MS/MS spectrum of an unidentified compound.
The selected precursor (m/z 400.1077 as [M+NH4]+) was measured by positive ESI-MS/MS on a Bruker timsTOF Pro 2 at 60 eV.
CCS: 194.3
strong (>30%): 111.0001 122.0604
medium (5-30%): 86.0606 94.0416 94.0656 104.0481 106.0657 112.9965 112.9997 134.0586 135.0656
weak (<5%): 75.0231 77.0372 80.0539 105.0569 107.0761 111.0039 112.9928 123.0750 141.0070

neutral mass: 382.0754
precursor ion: C17H23ClN3O4S+
fragments: 134.0586 C8H8NO+, 122.0604 C7H8NO+, 111.0001 C6H4Cl+, 106.0657 C7H8N+, 104.0481 C7H6N+, 94.0656 C6H8N+, 86.0606 C4H8NO+, 77.0372 C6H5+
diagnostic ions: 77.0372 = phenyl
formula: C17H19ClN2O4S
rdbe: 9
groups: amide; aniline nitrogen; sulfonamide; benzene ring; aryl chloride
smiles: O=S(=O)(c1ccc(Cl)cc1)N(C)c1ccc(OCC(=O)NCC)cc1
name: N-ethyl-2-[4-(N-methyl-4-chlorobenzenesulfonamido)phenoxy]acetamide
